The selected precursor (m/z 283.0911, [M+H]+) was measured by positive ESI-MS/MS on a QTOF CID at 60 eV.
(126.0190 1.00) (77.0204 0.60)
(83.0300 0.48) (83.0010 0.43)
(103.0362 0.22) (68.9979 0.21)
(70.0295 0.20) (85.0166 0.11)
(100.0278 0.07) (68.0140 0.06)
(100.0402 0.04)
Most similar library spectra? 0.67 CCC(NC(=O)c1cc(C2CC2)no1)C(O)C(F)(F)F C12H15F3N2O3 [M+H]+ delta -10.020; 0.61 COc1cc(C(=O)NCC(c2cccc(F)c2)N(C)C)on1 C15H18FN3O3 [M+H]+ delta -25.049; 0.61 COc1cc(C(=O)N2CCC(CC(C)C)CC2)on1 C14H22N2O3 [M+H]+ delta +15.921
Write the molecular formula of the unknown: C10H13F3N2O4
Assigned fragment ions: 126.0190 C5H4NO3+, 103.0362 C5H5F2+, 100.0402 C4H6NO2+, 100.0278 C3H4N2O2+, 85.0166 C3H3NO2+, 83.0300 C2H5F2O+, 70.0295 C3H4NO+
Groups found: amide, alcohol, methoxy, trifluoromethyl
Q: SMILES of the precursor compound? CCC(NC(=O)c1cc(OC)no1)C(O)C(F)(F)F
